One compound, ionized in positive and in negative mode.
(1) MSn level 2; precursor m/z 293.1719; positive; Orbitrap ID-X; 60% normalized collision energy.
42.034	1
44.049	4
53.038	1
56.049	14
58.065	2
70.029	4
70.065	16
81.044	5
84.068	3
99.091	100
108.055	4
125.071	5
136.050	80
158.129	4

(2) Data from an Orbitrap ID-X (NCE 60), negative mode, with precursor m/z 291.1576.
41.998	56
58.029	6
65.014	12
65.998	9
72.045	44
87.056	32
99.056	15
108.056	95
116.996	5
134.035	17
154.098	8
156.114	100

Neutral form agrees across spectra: 292.1646 from 293.1719 as [M+H]+; 292.1649 from 291.1576 as [M-H]-.
Formula	C13H20N6O2
Fragments	from the [M-H]- precursor, 156.114 C7H14N3O-; 108.056 C5H6N3-; 87.056 C3H7N2O-; 72.045 C3H6NO-; 41.998 CNO-
Smiles	c1cc(NC(=O)N2CCN(CC(=O)NC)CC2)c(C)nn1
